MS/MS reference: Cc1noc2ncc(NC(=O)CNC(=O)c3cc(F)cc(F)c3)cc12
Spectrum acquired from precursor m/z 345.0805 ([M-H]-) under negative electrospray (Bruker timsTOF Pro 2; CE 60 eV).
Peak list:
(77.014,5) | (79.030,2) | (89.014,3) | (93.014,4)
(105.009,7) | (106.017,2) | (113.022,3) | (131.012,5)
(132.021,24) | (133.029,35) | (160.015,100)
Collision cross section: 180.9
